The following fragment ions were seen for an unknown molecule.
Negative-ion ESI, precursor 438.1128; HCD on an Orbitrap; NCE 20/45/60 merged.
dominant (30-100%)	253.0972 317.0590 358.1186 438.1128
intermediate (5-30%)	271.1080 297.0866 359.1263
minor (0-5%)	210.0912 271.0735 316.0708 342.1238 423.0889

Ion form [M-H]-; neutral M computed as 438.1128 + 1.0073 = 439.1201.
My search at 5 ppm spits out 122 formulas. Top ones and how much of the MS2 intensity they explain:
C22H21N3O5S -0.3 ppm, 100%
C12H19F2N9O5S +0.6 ppm, 100%
C14H25N5O7S2 +1.2 ppm, 100%
Although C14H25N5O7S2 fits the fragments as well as C22H21N3O5S does, the formula is C22H21N3O5S (-0.3 ppm, RDBE 14).
Reading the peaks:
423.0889 C21H17N3O5S-, loss of a methyl radical (CH3)
317.0590 C15H13N2O4S-, loss of C7H7NO
253.0972 C15H13N2O2-, loss of C7H7NO3S
Substructures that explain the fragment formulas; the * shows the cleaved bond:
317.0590 *S(=O)(=O)c1ccc2c(c1)C(=O)N(CCC)c1ncccc1O2
253.0972 *c1ccc2c(c1)C(=O)N(CCC)c1ncccc1O2
Structure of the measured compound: N-(2-methoxyphenyl)-10-oxo-11-propyl-10,11-dihydropyrido[3,2-b][1,4]benzoxazepine-8-sulfonamide, C22H21N3O5S, COc1ccccc1NS(=O)(=O)c1ccc2c(c1)C(=O)N(CCC)c1ncccc1O2.
